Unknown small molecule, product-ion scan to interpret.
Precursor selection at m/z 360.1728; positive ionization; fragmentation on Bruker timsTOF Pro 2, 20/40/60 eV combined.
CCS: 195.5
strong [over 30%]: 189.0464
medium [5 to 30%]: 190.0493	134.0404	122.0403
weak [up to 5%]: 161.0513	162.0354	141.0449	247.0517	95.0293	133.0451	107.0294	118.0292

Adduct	[M+H]+
Formula	C19H22FN3O3
Smiles	O=C(COC(=O)c1cnn(-c2ccccc2F)c1)NC1CCCCCC1
